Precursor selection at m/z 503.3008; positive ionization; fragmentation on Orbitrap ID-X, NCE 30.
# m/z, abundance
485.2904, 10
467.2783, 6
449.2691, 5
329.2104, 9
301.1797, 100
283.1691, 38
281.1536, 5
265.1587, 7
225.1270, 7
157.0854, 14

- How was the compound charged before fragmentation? [M+H-H2O]+
- If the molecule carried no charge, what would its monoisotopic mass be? 520.3036
- Deduce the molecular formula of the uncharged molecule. C29H44O8
- Which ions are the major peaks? 301.1797 C19H25O3+, 283.1691 C19H23O2+, 157.0854 C8H13O3+
- What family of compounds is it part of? Lipids and lipid-like molecules > Prenol lipids > Triterpenoids
- Biosynthetic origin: Terpenoids; Steroids; Ecdysteroids
- Which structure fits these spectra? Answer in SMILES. CC1OC(=O)C(C)C1CC(O)C(C)(O)C1CCC2(O)C3=CC(=O)C4CC(O)C(O)CC4(C)C3CCC12C
- Name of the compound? Cyasterone
- Which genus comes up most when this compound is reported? Ajuga
